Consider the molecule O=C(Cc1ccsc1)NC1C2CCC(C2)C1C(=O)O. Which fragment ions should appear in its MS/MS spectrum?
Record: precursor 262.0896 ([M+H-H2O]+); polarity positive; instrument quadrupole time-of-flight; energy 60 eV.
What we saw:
strong (>30%): 77.039 [C6H5+] 93.034 [C6H5O+] 97.011 [C5H5S+]
medium (5-30%): 65.039 [C5H5+] 91.056 93.070 [C7H9+] 96.045 [C5H6NO+] 121.066 [C8H9O+]
Collision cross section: 157.2
